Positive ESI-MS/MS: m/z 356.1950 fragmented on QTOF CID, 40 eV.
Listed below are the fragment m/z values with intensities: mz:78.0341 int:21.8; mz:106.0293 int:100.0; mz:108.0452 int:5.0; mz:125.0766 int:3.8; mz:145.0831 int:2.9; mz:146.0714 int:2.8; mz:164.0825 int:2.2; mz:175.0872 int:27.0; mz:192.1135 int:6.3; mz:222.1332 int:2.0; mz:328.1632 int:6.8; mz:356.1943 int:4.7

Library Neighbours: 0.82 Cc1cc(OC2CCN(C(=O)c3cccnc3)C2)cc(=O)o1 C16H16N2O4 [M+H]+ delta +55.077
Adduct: [M+H]+
Formula: C18H24F3N3O
Fragments: 328.1632 C16H21F3N3O+; 192.1135 C10H14N3O+; 175.0872 C10H11N2O+; 106.0293 C6H4NO+; 78.0341 C5H4N+
Groups: amide; secondary amine; pyridine; pyrrolidine; trifluoromethyl
Smiles: O=C(c1cccnc1)N1CCC(NCC2CCC(C(F)(F)F)CC2)C1
